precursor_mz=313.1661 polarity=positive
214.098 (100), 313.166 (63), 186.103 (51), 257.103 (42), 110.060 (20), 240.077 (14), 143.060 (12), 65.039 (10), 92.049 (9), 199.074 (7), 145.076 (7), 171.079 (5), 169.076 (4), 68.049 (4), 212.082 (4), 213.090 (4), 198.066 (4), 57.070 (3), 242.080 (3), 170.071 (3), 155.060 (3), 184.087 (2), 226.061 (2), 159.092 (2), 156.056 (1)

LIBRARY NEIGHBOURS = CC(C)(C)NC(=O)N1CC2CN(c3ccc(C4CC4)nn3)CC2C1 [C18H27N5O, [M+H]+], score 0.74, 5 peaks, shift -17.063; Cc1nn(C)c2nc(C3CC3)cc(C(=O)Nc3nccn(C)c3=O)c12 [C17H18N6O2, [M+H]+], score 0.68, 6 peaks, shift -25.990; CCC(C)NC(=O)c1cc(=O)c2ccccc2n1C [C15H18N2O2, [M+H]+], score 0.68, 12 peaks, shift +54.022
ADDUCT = [M+H]+
CANDIDATE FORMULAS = C17H20N4O2 (+0.6 ppm), C17H28OS2 (+2.1 ppm), C12H23F3N4S (-2.3 ppm); 16 CHNOPSFCl formulas within 5 ppm
FORMULA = C17H20N4O2
FRAGMENTS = 257.103 C13H13N4O2+; 240.077 C13H10N3O2+; 214.098 C12H12N3O+; 212.082 C12H10N3O+; 198.066 C11H8N3O+; 186.103 C11H12N3+; 68.049 C4H6N+; 57.070 C4H9+
SMILES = CCC(C)NC(=O)c1cc2c(=O)n3cccc(C)c3nc2n1C
INSTRUMENT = Orbitrap ID-X, MSn scans merged into one pseudo-MS2
COLLISION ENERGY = merged NCE 20/40/45/60
